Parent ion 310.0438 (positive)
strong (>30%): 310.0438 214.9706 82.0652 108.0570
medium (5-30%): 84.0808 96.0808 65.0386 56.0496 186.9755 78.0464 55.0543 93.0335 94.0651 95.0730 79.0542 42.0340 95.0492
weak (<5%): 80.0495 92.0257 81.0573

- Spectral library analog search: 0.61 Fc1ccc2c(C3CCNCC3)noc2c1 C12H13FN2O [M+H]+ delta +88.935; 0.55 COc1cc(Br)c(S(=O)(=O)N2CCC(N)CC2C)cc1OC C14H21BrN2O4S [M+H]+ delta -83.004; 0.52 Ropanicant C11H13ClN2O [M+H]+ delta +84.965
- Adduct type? [M+H]+
- What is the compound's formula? C14H16BrNO2
- Key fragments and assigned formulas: 84.0808 C5H10N+; 82.0652 C5H8N+; 65.0386 C5H5+; 56.0496 C3H6N+; 55.0543 C4H7+
- Molecule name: Brofaromine
- Assigned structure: COc1cc(Br)c2oc(C3CCNCC3)cc2c1
- MS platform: Orbitrap ID-X, MSn scans merged into one pseudo-MS2
- Energy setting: stepped or merged NCE 20/40/45/60
